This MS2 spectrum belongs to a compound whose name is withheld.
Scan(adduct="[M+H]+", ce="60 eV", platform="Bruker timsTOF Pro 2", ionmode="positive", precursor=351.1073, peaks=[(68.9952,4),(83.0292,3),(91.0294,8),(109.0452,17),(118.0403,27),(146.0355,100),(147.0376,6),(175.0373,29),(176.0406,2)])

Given [M+H]+, one obtains M = 351.1073 - 1.0073 = 350.1000 Da.
formula_candidates=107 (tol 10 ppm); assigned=C16H13F3N4O2; error=+2.8 ppm; rdbe=11
Formulas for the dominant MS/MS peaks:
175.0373 C8H6F3O+, loss of C8H8N4O
118.0403 C6H4N3+, loss of C10H10F3NO2
68.9952 CF3+, loss of C15H14N4O2
Fragments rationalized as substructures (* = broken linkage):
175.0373 *Cc1ccc(OC(F)(F)F)cc1
118.0403 *c1cnn2cccnc12
68.9952 *C(F)(F)F
The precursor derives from N-methyl-N-{[4-(trifluoromethoxy)phenyl]methyl}pyrazolo[1,5-a]pyrimidine-3-carboxamide (C16H13F3N4O2), SMILES CN(Cc1ccc(OC(F)(F)F)cc1)C(=O)c1cnn2cccnc12.
